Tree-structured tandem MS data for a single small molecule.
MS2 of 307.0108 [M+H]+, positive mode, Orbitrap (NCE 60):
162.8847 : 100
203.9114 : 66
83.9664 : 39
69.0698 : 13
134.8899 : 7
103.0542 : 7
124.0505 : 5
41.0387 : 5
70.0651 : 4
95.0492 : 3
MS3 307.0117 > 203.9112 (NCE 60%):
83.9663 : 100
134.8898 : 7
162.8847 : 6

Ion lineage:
C10H16BrN2O2S+ -(C5H13NO)-> C5H3BrNOS+
1. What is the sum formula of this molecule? C10H15BrN2O2S
2. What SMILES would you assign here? Cc1nsc(Br)c1C(=O)NC(C)CC(C)O
